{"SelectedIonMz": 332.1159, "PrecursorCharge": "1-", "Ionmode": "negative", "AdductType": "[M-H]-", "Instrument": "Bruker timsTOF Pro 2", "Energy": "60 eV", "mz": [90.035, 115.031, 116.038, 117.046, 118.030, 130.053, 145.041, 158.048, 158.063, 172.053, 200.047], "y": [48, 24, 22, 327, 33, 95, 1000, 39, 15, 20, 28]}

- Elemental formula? C18H15N5O2
- Proposed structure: O=C(NCCc1ccc2[nH]ncc2c1)c1n[nH]c2ccccc2c1=O
